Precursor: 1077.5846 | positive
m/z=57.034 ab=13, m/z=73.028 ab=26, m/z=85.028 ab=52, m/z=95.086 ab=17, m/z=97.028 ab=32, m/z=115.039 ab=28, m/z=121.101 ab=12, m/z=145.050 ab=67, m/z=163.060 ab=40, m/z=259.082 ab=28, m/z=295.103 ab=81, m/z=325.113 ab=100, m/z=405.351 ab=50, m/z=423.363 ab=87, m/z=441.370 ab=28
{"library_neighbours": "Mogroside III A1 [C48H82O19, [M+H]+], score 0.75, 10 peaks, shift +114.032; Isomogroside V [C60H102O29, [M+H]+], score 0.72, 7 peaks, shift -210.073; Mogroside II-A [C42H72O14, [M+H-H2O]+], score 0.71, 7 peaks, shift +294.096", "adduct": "[M+H]+", "formula": "C53H88O22", "precursor_ion": "C53H89O22+", "fragments": "325.113 C12H21O10+, 295.103 C11H19O9+, 145.050 C6H9O4+", "class": "Terpene glycosides", "np_class": "Terpenoids; Triterpenoids", "smiles": "CC1(C)CCC2(COC3OC(CO)C(O)C(O)C3O)C(O)CC3(C)C(=CCC4C5(C)CCC(OC6OC(COC7OC(COC8OCC(O)C(O)C8O)C(O)C(O)C7O)C(O)C(O)C6O)C(C)(C)C5CCC43C)C2C1", "reported_from": "Gymnema sylvestre", "instrument": "Orbitrap ID-X, MSn scans merged into one pseudo-MS2", "collision_energy": "stepped or merged NCE 15/20/40/60"}
